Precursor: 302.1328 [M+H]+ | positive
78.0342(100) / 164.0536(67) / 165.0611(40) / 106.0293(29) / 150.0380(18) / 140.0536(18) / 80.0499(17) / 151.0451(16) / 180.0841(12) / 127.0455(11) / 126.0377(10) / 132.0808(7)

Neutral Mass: 301.1249
Formula: C16H19N3OS
Fragments: 165.0611 C9H11NS+, 164.0536 C9H10NS+, 78.0342 C5H4N+
Smiles: CCc1csc(C2CCCN(C(=O)c3ccncc3)C2)n1
Instrument: Bruker timsTOF Pro 2
Collision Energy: 60 eV
Ccs: 168.1
